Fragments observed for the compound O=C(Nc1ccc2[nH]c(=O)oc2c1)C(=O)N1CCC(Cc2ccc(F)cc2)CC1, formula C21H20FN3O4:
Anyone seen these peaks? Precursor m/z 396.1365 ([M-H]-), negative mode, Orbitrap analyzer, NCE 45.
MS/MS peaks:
63.024: 3%,
138.020: 14%,
148.028: 6%,
153.996: 12%,
175.015: 100%,
396.137: 15%
